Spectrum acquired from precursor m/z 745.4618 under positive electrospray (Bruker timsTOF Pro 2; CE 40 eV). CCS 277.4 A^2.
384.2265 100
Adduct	[2M+Na]+
Formula	C20H31N3O3
Rdbe	7
